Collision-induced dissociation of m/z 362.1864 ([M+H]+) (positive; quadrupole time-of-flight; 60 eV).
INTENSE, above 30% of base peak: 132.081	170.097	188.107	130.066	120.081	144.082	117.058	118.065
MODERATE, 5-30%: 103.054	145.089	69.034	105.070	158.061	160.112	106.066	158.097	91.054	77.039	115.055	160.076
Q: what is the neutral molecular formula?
C22H23N3O2
Fragmentation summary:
188.107 C12H14NO+; 170.097 C12H12N+; 144.082 C10H10N+; 132.081 C9H10N+; 130.066 C9H8N+; 120.081 C8H10N+; 118.065 C8H8N+; 117.058 C8H7N+
Inferred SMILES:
Cc1ccc2[nH]c(C(=O)NC(C)c3cccc(N4CCCC4=O)c3)cc2c1
